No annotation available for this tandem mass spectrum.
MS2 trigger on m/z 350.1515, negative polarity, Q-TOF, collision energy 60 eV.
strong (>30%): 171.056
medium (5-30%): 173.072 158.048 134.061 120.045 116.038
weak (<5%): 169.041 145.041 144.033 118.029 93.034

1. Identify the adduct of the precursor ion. [M-H]-
2. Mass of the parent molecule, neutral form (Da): 351.1583
3. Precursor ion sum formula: C20H20N3O3-
4. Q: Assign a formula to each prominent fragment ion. 171.056 C10H7N2O-; 158.048 C9H6N2O-; 134.061 C8H8NO-
5. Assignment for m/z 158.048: C9H6N2O-
6. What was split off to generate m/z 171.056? C10H13NO2
7. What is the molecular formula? C20H21N3O3
8. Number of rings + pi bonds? 12
9. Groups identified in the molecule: amide, methoxy, benzene ring, pyrimidine
10. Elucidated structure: COc1ccc(C(C)NC(=O)CCc2nc3ccccc3c(=O)[nH]2)cc1
